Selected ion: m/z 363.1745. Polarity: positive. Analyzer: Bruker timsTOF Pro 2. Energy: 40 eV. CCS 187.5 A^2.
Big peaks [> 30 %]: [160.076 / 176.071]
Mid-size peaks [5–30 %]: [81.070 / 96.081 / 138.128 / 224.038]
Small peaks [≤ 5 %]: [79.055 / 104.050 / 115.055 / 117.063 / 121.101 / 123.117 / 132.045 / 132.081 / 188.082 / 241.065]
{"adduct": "[M+H]+", "neutral_mass": "362.1664", "precursor_ion": "C19H27N2O3S+", "fragments": "224.038 C10H10NO3S+; 160.076 C10H10NO+; 138.128 C9H16N+; 96.081 C6H10N+; 81.070 C6H9+", "formula": "C19H26N2O3S", "rdbe": "8", "groups": "lactam; sulfonamide; benzene ring; piperidine", "smiles": "O=C1CCCN1c1ccc(S(=O)(=O)N2CCCC3CCCCC32)cc1", "name": "1-[4-(decahydroquinoline-1-sulfonyl)phenyl]pyrrolidin-2-one"}
